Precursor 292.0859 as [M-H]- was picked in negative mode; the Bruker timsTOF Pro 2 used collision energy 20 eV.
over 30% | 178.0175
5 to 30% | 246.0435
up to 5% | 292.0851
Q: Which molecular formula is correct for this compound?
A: C14H16ClN3O2
Q: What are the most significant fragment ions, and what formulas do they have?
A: 246.0435 C12H9ClN3O-; 178.0175 C8H5ClN3-
Q: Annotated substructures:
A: ester; benzene ring; pyrimidine; aryl chloride
Q: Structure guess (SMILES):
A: C(=O)(OCC)C(C)CNc1ncnc2cc(Cl)ccc12
